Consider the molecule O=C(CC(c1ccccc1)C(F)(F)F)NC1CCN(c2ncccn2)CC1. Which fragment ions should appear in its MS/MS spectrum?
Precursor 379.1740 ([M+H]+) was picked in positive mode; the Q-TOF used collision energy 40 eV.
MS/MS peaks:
```text
96.056 3
108.056 84
109.049 10
134.072 44
160.087 3 <C9H10N3+>
162.103 100 <C9H12N3+>
173.058 9 <C9H8F3+>
```
